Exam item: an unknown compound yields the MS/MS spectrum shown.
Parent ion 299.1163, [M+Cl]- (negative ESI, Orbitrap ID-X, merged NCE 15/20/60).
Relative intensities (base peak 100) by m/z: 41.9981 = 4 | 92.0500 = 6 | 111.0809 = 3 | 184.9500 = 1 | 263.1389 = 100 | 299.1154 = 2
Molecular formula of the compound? C14H20N2O3. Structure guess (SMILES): O=C(CCCCCCC(=O)Nc1ccccc1)NO. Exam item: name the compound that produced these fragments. Vorinostat. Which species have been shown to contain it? Humicola fuscoatra.
